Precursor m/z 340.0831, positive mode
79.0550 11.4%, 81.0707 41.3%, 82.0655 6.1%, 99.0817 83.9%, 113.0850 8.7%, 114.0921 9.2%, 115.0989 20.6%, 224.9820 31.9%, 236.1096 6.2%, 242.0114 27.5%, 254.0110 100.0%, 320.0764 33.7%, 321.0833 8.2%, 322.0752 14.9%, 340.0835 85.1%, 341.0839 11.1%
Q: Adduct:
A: [M+H]+
Q: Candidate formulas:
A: C13H16F3NO4S (+1.8 ppm), C11H19ClN3O5P (+2.2 ppm), C17H14N3O3P (-4.3 ppm), C10H15ClF5N3O2 (-4.3 ppm); 87 CHNOPSFCl formulas within 10 ppm
Q: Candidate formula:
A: C13H16F3NO4S
Q: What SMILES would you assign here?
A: O=S(=O)(NCC1CCCOC1)c1cc(O)cc(C(F)(F)F)c1
Q: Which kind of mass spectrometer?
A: Bruker timsTOF Pro 2
Q: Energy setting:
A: 20 eV
Q: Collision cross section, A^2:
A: 172.6
